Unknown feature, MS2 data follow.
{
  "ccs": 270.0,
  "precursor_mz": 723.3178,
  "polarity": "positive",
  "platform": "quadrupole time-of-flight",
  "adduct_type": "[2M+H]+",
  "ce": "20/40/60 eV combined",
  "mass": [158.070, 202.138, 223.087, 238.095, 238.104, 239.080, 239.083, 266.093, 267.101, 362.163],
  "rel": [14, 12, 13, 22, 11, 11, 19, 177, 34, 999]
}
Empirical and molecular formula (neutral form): C20H19N5O2
Structure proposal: Cc1ncn(Cc2cccc(NC(=O)c3cc(-c4ccco4)[nH]n3)c2)c1C
